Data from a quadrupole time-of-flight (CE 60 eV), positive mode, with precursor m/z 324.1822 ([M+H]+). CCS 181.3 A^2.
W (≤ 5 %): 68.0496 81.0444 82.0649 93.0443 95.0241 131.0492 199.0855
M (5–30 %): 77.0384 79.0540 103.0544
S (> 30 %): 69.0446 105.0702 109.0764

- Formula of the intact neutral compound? C18H21N5O
- SMILES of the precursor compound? CC(C)(NC(=O)c1ccn(CCc2ccccc2)n1)c1ncc[nH]1
